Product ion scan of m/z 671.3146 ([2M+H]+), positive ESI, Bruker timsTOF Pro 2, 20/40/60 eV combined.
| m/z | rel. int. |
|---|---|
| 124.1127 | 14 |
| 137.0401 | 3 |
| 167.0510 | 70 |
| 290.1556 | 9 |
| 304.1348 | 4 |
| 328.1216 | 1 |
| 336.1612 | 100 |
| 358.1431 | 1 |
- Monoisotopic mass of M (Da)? 335.1533
- Deduce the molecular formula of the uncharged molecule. C18H22FNO4
- PRECURSOR_FORMULA: C36H45F2N2O8+
- Can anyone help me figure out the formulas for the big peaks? 304.1348 C17H19FNO3+; 290.1556 C17H21FNO2+; 124.1127 C8H14N+
- Assigned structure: COCc1cc(C(=O)N2C(C(=O)O)CC3CCCCC32)ccc1F
